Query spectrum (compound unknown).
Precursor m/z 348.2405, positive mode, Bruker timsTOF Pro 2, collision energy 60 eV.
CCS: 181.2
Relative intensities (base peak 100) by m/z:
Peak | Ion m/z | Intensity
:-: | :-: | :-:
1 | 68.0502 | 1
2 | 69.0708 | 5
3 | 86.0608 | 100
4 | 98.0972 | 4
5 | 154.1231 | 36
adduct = [M+H]+
formula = C18H29N5O2
smiles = C1OCCN(C2CCCC2)C1C(=O)N1CCC(Cn2cncn2)CC1
